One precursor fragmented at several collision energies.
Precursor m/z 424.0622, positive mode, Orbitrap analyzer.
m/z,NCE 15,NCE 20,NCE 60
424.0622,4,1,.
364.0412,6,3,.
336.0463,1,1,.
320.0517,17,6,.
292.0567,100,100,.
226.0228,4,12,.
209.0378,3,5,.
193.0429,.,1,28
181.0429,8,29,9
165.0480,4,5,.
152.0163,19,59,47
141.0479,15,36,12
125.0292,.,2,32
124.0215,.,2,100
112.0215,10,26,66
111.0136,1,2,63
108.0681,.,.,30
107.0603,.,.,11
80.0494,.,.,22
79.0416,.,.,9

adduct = [M+H]+
formula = C17H17N3O6S2
class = Carboxylic acids and derivatives / Amino acids, peptides, and analogues
smiles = O=C(O)C1=C(COC(C)=O)CSC2C(NC(=O)CSc3ccncc3)C(=O)N12
name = cephapirin
